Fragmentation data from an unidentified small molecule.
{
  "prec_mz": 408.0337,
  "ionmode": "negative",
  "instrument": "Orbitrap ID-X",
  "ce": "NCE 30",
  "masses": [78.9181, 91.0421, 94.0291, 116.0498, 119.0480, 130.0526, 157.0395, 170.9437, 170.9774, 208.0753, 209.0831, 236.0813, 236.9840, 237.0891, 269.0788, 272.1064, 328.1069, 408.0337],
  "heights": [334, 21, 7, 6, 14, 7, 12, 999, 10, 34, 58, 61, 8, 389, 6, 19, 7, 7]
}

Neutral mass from [M-H]-: 408.0337 + 1.0073 = 409.0410 Da.
Elemental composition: C20H16BrN3O2, -3.9 ppm, RDBE 14.
Here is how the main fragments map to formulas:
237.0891 C14H11N3O-, loss of C6H4BrO
236.0813 C14H10N3O-, loss of C6H5BrO
209.0831 C14H11NO-, loss of C6H4BrN2O
208.0753 C14H10NO-, loss of C6H5BrN2O
78.9181 Br-, loss of C20H15N3O2; bromide
Candidate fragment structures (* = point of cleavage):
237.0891 *Cc1ccc(C(=O)NN=Cc2ccncc2)cc1
236.0813 *Cc1ccc(C(=O)NN=Cc2ccncc2)cc1
Result: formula C20H16BrN3O2, SMILES c1cc(C(=O)NN=Cc2ccncc2)ccc1COc1ccccc1Br
